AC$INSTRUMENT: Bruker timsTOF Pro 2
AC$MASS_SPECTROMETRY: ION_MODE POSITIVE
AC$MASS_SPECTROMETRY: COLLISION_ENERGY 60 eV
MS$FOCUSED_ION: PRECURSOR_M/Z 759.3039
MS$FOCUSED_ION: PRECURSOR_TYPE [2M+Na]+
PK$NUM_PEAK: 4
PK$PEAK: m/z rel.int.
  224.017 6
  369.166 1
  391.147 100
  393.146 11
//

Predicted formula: C18H25FN2O3S
Total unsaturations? 7
